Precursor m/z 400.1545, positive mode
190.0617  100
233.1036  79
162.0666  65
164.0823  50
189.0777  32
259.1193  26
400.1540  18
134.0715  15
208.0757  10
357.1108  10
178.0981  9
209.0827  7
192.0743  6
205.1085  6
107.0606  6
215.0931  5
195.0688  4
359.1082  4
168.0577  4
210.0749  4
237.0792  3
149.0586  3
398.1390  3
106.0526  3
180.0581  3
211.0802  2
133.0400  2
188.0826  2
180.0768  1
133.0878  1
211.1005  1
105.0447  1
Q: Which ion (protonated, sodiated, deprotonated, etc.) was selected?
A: [M+H]+
Q: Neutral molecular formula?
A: C20H22ClN5O2
Q: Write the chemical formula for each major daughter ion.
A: 233.1036 C11H13N4O2+, 190.0617 C9H8N3O2+, 189.0777 C9H9N4O+, 164.0823 C8H10N3O+, 162.0666 C8H8N3O+
Q: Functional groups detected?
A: amide; aniline nitrogen; benzene ring; pyridine; piperazine; pyrazole; aryl chloride
Q: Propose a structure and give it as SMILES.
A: Cc1cc(C(=O)N2CCN(c3cc(Cl)ccc3C)CC2)c2c(=O)[nH]n(C)c2n1
Q: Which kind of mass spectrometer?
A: Bruker timsTOF Pro 2
Q: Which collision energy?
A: 40 eV
Q: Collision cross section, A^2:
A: 196.6
